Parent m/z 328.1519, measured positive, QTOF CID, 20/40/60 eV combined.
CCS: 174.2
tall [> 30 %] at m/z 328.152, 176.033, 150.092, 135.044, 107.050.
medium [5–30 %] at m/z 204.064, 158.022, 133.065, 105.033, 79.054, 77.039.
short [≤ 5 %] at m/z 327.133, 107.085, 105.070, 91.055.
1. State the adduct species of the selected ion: [M+Na]+
2. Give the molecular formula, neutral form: C17H23NO4
3. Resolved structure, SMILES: CCOC1CC(OC(=O)c2ccc(C)[nH]c2=O)C12CCCC2
